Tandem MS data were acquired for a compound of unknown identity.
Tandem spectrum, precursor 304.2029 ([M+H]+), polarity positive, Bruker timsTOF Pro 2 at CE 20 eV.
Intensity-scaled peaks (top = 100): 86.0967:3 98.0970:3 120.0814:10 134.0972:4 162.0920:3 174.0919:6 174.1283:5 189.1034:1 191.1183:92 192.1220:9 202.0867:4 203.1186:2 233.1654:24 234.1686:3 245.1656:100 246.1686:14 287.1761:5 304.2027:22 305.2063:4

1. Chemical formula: C17H25N3O2
2. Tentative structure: Cc1cccc(N(CCC(N)=O)CC(=O)N(C)CC2CC2)c1
